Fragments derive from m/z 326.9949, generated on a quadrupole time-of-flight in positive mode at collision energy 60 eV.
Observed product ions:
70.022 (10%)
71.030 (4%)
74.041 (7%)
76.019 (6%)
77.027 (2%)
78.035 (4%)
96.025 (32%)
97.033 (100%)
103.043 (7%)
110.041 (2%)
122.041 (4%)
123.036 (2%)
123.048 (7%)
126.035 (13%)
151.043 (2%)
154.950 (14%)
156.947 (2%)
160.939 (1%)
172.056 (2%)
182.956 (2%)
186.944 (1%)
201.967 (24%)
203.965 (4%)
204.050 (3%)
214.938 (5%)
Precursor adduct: [M+H]+. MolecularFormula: C13H9BrF2N2O. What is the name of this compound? N-(4-bromo-2-fluorophenyl)-5-fluoro-N-methylpyridine-3-carboxamide. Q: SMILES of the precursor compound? Brc1ccc(N(C)C(=O)c2cncc(F)c2)c(F)c1.
